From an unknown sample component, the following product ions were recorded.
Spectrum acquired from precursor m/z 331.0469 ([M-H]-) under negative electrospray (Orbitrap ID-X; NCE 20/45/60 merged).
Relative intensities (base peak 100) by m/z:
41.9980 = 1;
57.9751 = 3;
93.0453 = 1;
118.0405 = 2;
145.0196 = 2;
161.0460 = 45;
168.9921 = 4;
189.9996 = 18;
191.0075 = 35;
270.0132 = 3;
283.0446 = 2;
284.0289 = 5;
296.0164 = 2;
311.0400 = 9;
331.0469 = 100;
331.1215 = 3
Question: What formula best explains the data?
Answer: C15H10F2N4OS
Question: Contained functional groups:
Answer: amide, benzene ring, thiazole, aryl fluoride
Question: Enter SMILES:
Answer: Cc1cncc(C(=O)Nc2nc(-c3ccc(F)cc3F)cs2)n1
